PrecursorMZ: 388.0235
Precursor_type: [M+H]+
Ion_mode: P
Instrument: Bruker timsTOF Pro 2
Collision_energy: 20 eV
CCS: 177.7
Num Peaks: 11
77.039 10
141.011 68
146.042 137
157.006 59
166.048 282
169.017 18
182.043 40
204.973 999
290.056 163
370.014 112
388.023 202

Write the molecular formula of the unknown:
C13H13ClF3NO5S
Propose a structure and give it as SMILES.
COc1ccc(S(=O)(=O)N2CCC(C(=O)O)(C(F)(F)F)C2)cc1Cl
